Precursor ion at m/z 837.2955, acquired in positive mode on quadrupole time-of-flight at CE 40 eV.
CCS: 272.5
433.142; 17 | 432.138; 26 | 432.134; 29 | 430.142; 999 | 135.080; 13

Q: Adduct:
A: [2M+Na]+
Q: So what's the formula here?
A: C19H25N3O5S
Q: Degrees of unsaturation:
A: 9
Q: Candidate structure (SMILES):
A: CCOc1ccccc1N1CCN(C(=O)c2c(C)oc(C)c2S(N)(=O)=O)CC1
Q: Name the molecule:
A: 4-[4-(2-ethoxyphenyl)piperazine-1-carbonyl]-2,5-dimethylfuran-3-sulfonamide
